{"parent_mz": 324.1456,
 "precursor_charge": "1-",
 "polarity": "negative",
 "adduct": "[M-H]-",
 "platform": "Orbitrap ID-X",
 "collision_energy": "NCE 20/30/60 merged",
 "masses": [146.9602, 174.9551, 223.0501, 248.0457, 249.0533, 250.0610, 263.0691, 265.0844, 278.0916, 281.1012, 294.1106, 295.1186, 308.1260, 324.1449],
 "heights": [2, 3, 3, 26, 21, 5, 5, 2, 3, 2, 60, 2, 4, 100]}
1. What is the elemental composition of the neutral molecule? C17H19N5O2
2. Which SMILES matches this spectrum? NCCNc1ccc(NCCN)c2c1C(=O)c1ccncc1C2=O
3. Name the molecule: Pixantrone
